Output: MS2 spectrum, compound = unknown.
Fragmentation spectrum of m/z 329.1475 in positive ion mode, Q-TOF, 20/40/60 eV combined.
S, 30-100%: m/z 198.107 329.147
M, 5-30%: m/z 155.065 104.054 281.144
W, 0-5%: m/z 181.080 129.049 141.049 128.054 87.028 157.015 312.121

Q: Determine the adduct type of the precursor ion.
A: [M+H]+
Q: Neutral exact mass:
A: 328.1392
Q: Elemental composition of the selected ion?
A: C14H25N4OS2+
Q: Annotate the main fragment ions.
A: 281.144 C13H21N4OS+, 198.107 C9H16N3S+, 181.080 C9H13N2S+, 155.065 C7H11N2S+, 104.054 C4H10NS+
Q: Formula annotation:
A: C14H24N4OS2
Q: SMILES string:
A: s1c(N2CCN(C(=O)C(N)CCSC)CC2)nc(C)c1C
